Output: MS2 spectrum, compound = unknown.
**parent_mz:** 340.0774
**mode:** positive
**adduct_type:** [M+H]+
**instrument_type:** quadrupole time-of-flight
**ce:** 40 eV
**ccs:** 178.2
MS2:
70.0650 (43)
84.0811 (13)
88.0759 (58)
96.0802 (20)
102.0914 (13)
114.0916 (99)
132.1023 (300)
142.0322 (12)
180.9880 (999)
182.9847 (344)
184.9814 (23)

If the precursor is [M+H]+, then M = 340.0774 - 1.0073 = 339.0701 Da.
formula_candidates=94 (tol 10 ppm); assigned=C16H18ClNO3S; error=+1.6 ppm; rdbe=8
Candidate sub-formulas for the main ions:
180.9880 C9H6ClS+, loss of C7H13NO3
132.1023 C6H14NO2+, loss of C10H5ClOS
114.0916 C6H12NO+, loss of C10H7ClO2S
88.0759 C4H10NO+, loss of C12H9ClO2S
70.0650 C4H8N+, loss of C12H11ClO3S
These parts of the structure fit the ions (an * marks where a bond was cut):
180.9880 *Cc1csc2ccc(Cl)cc12
132.1023 *N1CC(CO)OCC1C
114.0916 *CC1CN(*)C(C)CO1
Confirmed: C1C(CO)OCC(C)N1C(=O)Cc1csc2ccc(Cl)cc12 (C16H18ClNO3S).
